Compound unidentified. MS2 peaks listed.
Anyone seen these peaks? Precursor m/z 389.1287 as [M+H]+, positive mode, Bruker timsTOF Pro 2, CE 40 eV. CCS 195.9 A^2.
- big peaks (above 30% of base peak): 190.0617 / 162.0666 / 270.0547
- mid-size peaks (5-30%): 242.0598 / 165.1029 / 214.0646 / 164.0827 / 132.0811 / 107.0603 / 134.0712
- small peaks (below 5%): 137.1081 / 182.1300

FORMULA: C18H20N4O4S
SMILES: CS(=O)(=O)N1CCc2c(ncn(CC(=O)N3CCc4ccccc43)c2=O)C1
NAME: 3-[2-(2,3-dihydro-1H-indol-1-yl)-2-oxoethyl]-7-methanesulfonyl-3H,4H,5H,6H,7H,8H-pyrido[3,4-d]pyrimidin-4-one
